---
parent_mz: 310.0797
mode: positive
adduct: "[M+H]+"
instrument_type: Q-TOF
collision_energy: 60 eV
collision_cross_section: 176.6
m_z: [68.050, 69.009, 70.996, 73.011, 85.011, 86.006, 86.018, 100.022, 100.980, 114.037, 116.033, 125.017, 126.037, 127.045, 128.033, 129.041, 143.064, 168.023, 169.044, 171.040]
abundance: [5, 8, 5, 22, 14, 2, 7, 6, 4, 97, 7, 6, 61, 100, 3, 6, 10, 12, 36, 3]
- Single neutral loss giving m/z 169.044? C5H7N3S
- Candidate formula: C12H15N5OS2
- Unsaturation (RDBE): 8
- 2D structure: Cc1nc(C)c(CNC(=O)Nc2nnc(C3CC3)s2)s1
